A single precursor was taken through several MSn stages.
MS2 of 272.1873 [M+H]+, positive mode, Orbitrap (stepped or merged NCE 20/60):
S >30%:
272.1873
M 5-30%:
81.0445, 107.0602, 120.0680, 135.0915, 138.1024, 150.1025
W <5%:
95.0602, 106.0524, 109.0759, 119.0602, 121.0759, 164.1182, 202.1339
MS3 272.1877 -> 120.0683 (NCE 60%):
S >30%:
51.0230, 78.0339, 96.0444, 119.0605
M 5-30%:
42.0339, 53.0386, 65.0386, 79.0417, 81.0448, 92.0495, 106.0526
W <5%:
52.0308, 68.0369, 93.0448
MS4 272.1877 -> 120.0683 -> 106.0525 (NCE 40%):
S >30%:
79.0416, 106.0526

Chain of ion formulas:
C15H22N5+ -(C8H14N3)-> C7H8N2+ -(CH2)-> C6H6N2+
Formula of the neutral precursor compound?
C15H21N5
Deduced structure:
CCc1cc(N2CCC(c3ncc[nH]3)CC2)nc(C)n1
